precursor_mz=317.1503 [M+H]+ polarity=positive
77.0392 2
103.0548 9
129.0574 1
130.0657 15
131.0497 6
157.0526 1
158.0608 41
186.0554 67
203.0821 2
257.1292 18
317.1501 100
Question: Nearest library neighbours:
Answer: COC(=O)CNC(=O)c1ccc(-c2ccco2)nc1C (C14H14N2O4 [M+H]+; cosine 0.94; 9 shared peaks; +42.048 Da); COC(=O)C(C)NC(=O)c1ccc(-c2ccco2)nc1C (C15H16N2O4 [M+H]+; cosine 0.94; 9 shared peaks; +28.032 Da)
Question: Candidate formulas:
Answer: C17H20N2O4 (+2.3 ppm), C13H27F2O2PS (-2.3 ppm), C8H25N6O3PS (-5.1 ppm), C15H19F3N2O2 (+10.0 ppm); 47 CHNOPSFCl formulas within 10 ppm
Question: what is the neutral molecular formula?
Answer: C17H20N2O4
Question: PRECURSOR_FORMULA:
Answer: C17H21N2O4+
Question: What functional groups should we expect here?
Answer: ester; amide; methoxy; pyridine; furan
Question: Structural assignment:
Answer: c1(C(=O)NC(C)(CC)C(=O)OC)ccc(-c2ccco2)nc1C
Question: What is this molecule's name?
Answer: methyl 2-{[6-(furan-2-yl)-2-methylpyridin-3-yl]formamido}-2-methylbutanoate
Question: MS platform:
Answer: Bruker timsTOF Pro 2
Question: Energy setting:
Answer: stepped 20/40/60 eV
Question: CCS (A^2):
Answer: 177.3
